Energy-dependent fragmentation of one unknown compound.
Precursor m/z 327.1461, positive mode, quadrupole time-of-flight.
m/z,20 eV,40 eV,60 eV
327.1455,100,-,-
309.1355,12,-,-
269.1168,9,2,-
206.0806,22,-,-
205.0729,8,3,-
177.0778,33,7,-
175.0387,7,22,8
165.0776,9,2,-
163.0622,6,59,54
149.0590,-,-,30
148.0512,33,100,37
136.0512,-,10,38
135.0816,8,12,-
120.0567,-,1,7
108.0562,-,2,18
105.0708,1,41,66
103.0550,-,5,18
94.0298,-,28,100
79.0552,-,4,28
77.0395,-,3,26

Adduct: [M+H]+. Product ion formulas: 309.1355 C17H17N4O2+; 177.0778 C8H9N4O+; 163.0622 C7H7N4O+; 149.0590 C9H9O2+; 148.0512 C7H6N3O+; 136.0512 C6H6N3O+; 135.0816 C9H11O+; 108.0562 C5H6N3+. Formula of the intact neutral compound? C17H18N4O3. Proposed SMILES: n1c(-c2ccco2)n[nH]c1CNC(=O)COc1c(C)cccc1C.
